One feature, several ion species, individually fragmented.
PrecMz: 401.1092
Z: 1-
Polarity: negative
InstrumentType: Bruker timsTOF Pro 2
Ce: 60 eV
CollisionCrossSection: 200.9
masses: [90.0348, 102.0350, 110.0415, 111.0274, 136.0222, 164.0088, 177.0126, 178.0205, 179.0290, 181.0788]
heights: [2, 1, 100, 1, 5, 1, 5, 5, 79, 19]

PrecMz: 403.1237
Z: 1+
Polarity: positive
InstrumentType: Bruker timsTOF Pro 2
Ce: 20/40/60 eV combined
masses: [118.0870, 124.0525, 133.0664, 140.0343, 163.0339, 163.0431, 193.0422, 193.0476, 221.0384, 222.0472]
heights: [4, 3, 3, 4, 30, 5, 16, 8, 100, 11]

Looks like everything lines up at 402.1165 from 401.1092 as [M-H]-, 402.1164 from 403.1237 as [M+H]+ neutral.
{"formula": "C19H19FN4O3S", "fragments": "from the [M-H]- precursor, 181.0788 C9H10FN2O-; 179.0290 C8H7N2OS-; 178.0205 C8H6N2OS-; 177.0126 C8H5N2OS-; 110.0415 C6H5FN-", "smiles": "Cc1sc2ncn(CC(=O)N(C)CC(=O)Nc3ccc(F)cc3)c(=O)c2c1C", "name": "2-(2-{5,6-dimethyl-4-oxo-3H,4H-thieno[2,3-d]pyrimidin-3-yl}-N-methylacetamido)-N-(4-fluorophenyl)acetamide"}
